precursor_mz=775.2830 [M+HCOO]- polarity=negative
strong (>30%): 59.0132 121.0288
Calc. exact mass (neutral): 730.2837. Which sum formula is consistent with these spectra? C37H46O15. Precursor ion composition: C38H47O17-. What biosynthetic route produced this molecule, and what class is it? Terpenoids / Diterpenoids / Jatrophane diterpenoids. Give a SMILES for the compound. C=C1C(OC(C)=O)C(OC(=O)c2ccccc2)C(OC(C)=O)C(C)(C)C2OC(O)(C(C)C2=O)C2(OC(C)=O)CC(C)C(OC(C)=O)C2C1OC(C)=O. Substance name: Kansuinin A. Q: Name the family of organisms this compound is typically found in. Euphorbiaceae. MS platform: Orbitrap ID-X. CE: 20% (normalized).
